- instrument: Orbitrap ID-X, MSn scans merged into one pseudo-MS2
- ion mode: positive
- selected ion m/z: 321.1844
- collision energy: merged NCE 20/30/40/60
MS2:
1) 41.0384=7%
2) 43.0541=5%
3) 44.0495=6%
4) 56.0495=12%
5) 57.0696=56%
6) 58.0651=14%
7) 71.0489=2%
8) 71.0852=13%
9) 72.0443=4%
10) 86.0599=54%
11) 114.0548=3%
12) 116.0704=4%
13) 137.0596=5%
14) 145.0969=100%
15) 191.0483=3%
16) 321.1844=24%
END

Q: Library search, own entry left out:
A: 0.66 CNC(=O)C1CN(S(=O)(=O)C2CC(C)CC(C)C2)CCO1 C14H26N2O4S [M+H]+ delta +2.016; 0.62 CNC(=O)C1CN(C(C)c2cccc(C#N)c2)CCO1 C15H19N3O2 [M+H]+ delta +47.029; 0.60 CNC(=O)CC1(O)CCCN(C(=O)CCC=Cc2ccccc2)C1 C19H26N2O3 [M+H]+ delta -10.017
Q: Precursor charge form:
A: [M+H]+
Q: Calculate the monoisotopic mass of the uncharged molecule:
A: 320.1770
Q: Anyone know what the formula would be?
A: C14H28N2O4S
Q: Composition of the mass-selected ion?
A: C14H29N2O4S+
Q: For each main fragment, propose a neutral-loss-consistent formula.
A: 145.0969 C6H13N2O2+, 86.0599 C4H8NO+, 57.0696 C4H9+
Q: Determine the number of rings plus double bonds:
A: 2
Q: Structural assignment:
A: CNC(=O)C1CN(S(=O)(=O)CC(C(C)C)C(C)C)CCO1
